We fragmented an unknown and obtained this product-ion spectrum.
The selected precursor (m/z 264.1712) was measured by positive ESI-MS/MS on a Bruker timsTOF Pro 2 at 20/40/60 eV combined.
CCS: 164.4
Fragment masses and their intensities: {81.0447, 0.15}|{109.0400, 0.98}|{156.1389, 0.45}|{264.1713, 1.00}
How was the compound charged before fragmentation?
[M+H]+
Provide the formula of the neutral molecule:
C14H21N3O2
Functional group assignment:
amide, piperidine, imidazole
Elucidated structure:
Cc1nc(C(=O)N2CCC3(CCOCC3)CC2)c[nH]1
What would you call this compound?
9-(2-methyl-1H-imidazole-4-carbonyl)-3-oxa-9-azaspiro[5.5]undecane
